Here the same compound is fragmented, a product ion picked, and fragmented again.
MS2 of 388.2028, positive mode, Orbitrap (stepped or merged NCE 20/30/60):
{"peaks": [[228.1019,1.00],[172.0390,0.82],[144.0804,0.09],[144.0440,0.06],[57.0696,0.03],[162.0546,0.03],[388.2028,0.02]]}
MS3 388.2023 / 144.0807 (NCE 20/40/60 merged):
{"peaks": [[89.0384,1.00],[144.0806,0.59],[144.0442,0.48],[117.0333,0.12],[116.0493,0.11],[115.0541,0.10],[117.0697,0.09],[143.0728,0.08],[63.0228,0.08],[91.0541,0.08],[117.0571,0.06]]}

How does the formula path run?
C24H26N3O2+, minus C14H16N2O2 gives C10H10N+
Q: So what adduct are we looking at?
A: [M+H]+
Q: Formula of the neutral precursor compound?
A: C24H25N3O2
Q: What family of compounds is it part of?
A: Organoheterocyclic compounds > Isoquinolines and derivatives > Isoquinolones and derivatives
Q: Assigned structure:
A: CC(C)Cn1cc(C(=O)NCCc2c[nH]c3ccccc23)c2ccccc2c1=O
